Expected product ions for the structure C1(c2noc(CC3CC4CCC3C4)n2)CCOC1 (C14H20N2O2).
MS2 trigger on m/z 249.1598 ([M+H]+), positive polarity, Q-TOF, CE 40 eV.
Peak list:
95.086 100
67.054 53
96.045 49
109.102 49
113.071 42
83.061 37
81.070 12
68.050 8
93.070 6
91.054 6
Ion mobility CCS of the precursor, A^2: 158.6
